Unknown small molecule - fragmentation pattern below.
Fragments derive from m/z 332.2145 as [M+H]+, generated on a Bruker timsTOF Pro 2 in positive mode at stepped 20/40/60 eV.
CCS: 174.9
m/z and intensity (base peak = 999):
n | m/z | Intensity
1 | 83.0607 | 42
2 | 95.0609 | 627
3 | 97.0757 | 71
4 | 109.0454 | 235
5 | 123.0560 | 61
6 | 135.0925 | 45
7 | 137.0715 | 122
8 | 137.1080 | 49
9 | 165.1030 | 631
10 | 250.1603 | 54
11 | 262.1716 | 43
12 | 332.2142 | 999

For [M+H]+ the neutral molecule weighs 332.2145 - 1.0073 = 331.2072.
17 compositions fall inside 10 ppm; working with C19H26FN3O (+3.7 ppm; RDBE 8).
Fragment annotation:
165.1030 C9H13N2O+, loss of C10H14FN
137.0715 C7H9N2O+, loss of C12H18FN
109.0454 C7H6F+, loss of C12H21N3O; fluorobenzyl
97.0757 C5H9N2+, loss of C14H18FNO
95.0609 C5H7N2+, loss of C14H20FNO
Candidate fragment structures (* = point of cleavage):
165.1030 *C1CCCOC1c1nccn1C
137.0715 *CCOC(*)c1nccn1C
109.0454 *Cc1ccccc1F
97.0757 *C(*)c1nccn1C
In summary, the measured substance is CC(CCc1ccccc1F)NC1CCCOC1c1nccn1C, of composition C19H26FN3O.
